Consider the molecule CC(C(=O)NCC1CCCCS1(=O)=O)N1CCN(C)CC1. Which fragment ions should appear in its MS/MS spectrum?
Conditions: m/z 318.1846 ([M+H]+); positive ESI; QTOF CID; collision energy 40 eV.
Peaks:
mz,intensity,formula
70.0662,11,C4H8N+
84.0818,24,C5H10N+
98.0845,5,C5H10N2+
112.1001,3,C6H12N2+
127.1237,100,C7H15N2+
